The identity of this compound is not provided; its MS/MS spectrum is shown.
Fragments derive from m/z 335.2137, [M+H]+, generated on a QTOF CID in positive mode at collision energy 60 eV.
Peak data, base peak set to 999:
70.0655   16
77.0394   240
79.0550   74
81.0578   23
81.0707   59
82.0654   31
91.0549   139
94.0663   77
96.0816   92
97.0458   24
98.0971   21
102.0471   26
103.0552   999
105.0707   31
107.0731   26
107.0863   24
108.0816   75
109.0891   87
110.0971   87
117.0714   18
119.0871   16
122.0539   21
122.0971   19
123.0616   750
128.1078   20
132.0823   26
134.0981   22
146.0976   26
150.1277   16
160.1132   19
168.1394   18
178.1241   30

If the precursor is [M+H]+, then M = 335.2137 - 1.0073 = 334.2064 Da.
Candidates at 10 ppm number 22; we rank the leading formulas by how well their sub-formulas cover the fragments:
C19H27FN2O2 +2.3 ppm, 100%
C24H27F -9.7 ppm, 77%
C22H26N2O +5.7 ppm, 75%
C19H27FN2O2 accounts for m/z 96.0816 as C6H10N+, something the runner-up C24H27F cannot do.
The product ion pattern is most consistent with C19H27FN2O2 (mass error +2.3 ppm, RDBE 7).
Main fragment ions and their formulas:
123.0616 C8H8F+, loss of C11H20N2O2
110.0971 C7H12N+, loss of C12H16FNO2
109.0891 C7H11N+, loss of C12H17FNO2
96.0816 C6H10N+, loss of C13H18FNO2
81.0707 C6H9+, loss of C13H19FN2O2
Fragment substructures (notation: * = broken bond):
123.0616 *CCc1ccccc1F
110.0971 *C(*)C1CCN(C)CC1
109.0891 *C(*)C1CCN(C)CC1
96.0816 *C1CCN(C)CC1
Structure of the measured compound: (2R,3S)-N-[2-(2-fluorophenyl)ethyl]-2-(1-methylpiperidin-4-yl)oxolane-3-carboxamide, C19H27FN2O2, CN1CCC(C2OCCC2C(=O)NCCc2ccccc2F)CC1.
Stereochemistry: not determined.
